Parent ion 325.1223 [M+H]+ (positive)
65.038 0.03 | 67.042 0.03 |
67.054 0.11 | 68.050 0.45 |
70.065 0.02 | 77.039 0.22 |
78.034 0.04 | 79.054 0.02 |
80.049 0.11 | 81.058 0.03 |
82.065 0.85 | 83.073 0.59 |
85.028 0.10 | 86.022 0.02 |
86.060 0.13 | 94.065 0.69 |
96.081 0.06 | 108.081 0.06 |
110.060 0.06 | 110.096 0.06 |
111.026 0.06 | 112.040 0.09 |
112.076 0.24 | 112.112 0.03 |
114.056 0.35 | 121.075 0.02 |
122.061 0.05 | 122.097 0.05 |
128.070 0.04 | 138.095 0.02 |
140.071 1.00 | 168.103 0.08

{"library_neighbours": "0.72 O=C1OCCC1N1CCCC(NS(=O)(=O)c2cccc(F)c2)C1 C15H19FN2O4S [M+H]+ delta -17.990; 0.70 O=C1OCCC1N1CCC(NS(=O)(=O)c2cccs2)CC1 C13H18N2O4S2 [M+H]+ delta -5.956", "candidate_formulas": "C15H18ClFN4O (-0.9 ppm), C15H20N2O4S (+2.0 ppm), C12H18F2N2O6 (+5.3 ppm), C15H20F4OS (-6.4 ppm); 61 CHNOPSFCl formulas within 10 ppm", "formula": "C15H20N2O4S", "fragments": "140.071 C7H10NO2+; 94.065 C6H8N+; 83.073 C5H9N+; 82.065 C5H8N+; 68.050 C4H6N+", "rdbe": "7", "name": "N-[1-(2-oxooxolan-3-yl)piperidin-3-yl]benzenesulfonamide", "smiles": "O=C1OCCC1N1CCCC(NS(=O)(=O)c2ccccc2)C1", "instrument": "Bruker timsTOF Pro 2", "collision_energy": "60 eV", "ccs": "171.2"}
